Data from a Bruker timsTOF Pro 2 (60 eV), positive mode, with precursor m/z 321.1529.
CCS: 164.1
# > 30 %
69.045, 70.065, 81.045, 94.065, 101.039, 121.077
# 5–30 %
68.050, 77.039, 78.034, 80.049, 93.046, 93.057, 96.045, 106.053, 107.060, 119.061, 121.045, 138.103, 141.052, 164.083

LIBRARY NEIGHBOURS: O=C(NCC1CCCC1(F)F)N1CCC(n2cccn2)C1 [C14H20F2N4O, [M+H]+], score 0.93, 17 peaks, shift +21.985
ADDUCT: [M+H]+
FORMULA: C16H18F2N4O
FRAGMENTS: 81.045 C4H5N2+, 70.065 C4H8N+, 69.045 C3H5N2+
DIAGNOSTIC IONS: 77.039 = phenyl, 70.065 = pyrrolinium (proline/pyrrolidine immonium)
SMILES: O=C(NCCc1cc(F)ccc1F)N1CCC(n2cccn2)C1
